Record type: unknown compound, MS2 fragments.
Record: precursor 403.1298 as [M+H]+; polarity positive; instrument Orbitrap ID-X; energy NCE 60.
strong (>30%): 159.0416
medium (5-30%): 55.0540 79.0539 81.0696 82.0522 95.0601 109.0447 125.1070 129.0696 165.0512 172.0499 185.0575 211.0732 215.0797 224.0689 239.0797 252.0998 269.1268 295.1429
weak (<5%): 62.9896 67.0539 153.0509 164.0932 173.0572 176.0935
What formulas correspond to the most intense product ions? 239.0797 C12H10F3N2+, 185.0575 C10H8F3+, 159.0416 C8H6F3+, 81.0696 C6H9+, 55.0540 C4H7+
Neutral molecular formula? C18H21F3N2O3S
SMILES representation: CC(c1nc(C2(c3cccc(C(F)(F)F)c3)CCCCC2)no1)S(C)(=O)=O
